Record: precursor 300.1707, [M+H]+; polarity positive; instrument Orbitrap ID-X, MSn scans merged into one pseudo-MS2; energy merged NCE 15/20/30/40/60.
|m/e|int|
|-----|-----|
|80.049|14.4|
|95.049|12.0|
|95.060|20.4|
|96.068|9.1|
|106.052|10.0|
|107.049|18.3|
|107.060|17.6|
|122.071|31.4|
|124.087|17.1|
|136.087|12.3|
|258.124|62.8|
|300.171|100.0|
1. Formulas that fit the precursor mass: C17H21N3O2 (+0.2 ppm), C8H23FN7O2P (-0.2 ppm), C14H22FN3O3 (-3.7 ppm); 11 CHNOPSFCl formulas within 5 ppm
2. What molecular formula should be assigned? C17H21N3O2
3. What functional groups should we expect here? amide, benzene ring, pyrazole
4. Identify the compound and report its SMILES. CC(C)c1ccccc1OCC(=O)N1CCc2[nH]ncc2C1
